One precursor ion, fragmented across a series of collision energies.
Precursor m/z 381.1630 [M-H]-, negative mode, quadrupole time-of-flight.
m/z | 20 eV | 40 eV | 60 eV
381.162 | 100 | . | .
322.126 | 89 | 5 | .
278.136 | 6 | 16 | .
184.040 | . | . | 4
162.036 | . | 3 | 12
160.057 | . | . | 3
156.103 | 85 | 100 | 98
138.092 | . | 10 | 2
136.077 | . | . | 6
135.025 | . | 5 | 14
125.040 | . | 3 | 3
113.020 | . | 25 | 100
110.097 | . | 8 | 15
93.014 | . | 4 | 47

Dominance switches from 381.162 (C19H23F2N2O4-) to 113.020 (C6H3F2-) across the collision energy range.
Major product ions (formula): 322.126 C17H18F2NO3-, 278.136 C16H18F2NO-, 162.036 C9H5FNO-, 156.103 C8H14NO2-, 113.020 C6H3F2-, 110.097 C7H12N-, 93.014 C6H2F-. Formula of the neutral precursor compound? C19H24F2N2O4. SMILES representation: CC(=O)NC(CC(=O)N1CCCCC1CCC(=O)O)c1c(F)cccc1F.
